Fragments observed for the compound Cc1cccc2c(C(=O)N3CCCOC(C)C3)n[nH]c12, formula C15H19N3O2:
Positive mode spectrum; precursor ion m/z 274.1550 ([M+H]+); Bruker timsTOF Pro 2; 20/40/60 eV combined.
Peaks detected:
peak_mz Abund
159.0561 100
274.1554 38
104.0502 25
131.0610 17
77.0388 14
116.1077 13
216.1133 9
98.0969 7
103.0549 4
173.1081 3
